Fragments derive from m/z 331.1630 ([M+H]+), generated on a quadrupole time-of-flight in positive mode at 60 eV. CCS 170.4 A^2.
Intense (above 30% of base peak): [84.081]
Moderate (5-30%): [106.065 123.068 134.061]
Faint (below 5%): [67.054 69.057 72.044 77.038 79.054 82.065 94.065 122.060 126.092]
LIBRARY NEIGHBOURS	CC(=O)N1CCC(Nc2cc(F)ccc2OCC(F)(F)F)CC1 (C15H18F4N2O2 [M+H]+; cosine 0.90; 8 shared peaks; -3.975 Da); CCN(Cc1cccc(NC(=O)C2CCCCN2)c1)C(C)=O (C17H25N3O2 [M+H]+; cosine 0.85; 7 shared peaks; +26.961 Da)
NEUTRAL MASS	330.1555
FORMULA	C16H21F3N2O2
PRECURSOR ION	C16H22F3N2O2+
FRAGMENTS	123.068 C7H9NO+; 106.065 C7H8N+; 84.081 C5H10N+
SMILES	CC(=O)N1CCC(Nc2ccc(C)cc2OCC(F)(F)F)CC1
